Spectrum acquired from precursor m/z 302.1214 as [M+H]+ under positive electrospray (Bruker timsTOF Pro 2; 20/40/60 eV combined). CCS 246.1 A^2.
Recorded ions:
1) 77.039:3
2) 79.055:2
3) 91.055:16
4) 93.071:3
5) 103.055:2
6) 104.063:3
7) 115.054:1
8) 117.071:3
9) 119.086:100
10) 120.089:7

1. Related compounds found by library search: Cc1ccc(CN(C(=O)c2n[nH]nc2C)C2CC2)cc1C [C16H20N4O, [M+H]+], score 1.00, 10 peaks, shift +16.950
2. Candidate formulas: C17H19NO2S (+1.6 ppm), C11H25Cl2N3S (-1.7 ppm), C12H19F4NOS (+5.9 ppm); 37 CHNOPSFCl formulas within 10 ppm
3. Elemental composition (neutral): C17H19NO2S
4. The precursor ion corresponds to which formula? C17H20NO2S+
5. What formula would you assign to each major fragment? 119.086 C9H11+; 117.071 C9H9+; 104.063 C8H8+; 91.055 C7H7+; 77.039 C6H5+
6. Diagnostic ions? 91.055 = benzyl/tropylium, 77.039 = phenyl
7. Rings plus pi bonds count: 9
8. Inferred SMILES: Cc1ccc(C)c(CS(=O)CC(=O)Nc2ccccc2)c1
